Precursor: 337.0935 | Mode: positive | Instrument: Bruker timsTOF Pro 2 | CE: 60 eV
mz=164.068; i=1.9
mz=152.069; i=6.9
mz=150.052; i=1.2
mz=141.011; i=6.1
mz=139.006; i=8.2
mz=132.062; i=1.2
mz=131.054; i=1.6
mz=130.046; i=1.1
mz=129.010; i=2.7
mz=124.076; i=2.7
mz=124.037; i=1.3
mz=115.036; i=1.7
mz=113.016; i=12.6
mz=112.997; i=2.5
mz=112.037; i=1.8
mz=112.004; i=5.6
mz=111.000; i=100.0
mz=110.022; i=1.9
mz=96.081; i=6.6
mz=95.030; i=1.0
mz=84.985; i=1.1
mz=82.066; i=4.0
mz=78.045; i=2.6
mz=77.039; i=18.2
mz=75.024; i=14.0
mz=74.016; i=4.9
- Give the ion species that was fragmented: [M+H]+
- Neutral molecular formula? C14H16ClF3N2O2
- The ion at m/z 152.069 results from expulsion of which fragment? C8H8ClNO2
- Identify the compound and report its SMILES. NC1CCC(C(F)(F)F)N(C(=O)COc2ccc(Cl)cc2)C1
